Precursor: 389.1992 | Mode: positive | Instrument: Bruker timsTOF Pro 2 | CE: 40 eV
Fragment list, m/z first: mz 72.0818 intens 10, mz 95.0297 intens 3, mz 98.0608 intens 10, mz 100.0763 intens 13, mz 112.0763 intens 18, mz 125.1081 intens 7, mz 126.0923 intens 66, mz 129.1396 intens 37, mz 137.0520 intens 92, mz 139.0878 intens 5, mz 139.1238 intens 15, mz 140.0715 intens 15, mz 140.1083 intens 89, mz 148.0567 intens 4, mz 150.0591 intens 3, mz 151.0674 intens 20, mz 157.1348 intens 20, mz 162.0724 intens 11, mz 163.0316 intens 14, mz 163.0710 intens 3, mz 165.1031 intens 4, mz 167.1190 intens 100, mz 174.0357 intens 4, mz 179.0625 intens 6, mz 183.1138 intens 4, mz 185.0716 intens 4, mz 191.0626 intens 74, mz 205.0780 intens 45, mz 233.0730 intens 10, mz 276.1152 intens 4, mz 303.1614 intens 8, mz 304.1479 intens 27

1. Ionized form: [M+H]+
2. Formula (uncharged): C20H25FN4O3
3. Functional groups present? amide, lactam, benzene ring, piperazine, aryl fluoride
4. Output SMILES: CCN1CCN(C(=O)CCCc2nc(-c3ccc(F)cc3)no2)C(C)(C)C1=O
